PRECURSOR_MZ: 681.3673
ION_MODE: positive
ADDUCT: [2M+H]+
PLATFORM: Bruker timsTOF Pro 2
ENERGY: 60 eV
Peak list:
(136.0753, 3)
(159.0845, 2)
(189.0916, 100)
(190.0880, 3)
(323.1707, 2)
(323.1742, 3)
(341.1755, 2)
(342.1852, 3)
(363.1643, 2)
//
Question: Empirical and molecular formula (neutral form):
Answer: C20H24N2O3
Question: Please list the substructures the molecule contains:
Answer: amide, benzene ring
Question: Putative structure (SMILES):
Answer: O=C(NCc1noc2c1CCCC2)c1ccc(C2CCOCC2)cc1
